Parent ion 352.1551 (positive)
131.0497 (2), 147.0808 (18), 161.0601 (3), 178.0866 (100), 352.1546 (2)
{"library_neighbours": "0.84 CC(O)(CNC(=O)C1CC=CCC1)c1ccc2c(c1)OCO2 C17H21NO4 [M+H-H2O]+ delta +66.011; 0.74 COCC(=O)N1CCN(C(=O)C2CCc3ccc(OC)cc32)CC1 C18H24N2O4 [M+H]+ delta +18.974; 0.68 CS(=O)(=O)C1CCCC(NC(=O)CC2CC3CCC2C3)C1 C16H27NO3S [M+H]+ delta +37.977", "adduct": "[M+H]+", "candidate_formulas": "C14H27ClN3O3P (-0.1 ppm), C21H21NO4 (+2.2 ppm), C13H26Cl2F3N3 (+6.4 ppm), C12H20F3N7S (+7.2 ppm), C12H24F3NO7 (-7.6 ppm); 58 CHNOPSFCl formulas within 10 ppm", "formula": "C21H21NO4", "fragments": "178.0866 C10H12NO2+; 147.0808 C10H11O+", "groups": "amide, phenol, benzene ring", "smiles": "O=C(NC1(c2ccc3c(c2)OCO3)CC1)C1CCCc2c(O)cccc21", "instrument": "Bruker timsTOF Pro 2", "collision_energy": "20 eV", "ccs": "182.1"}
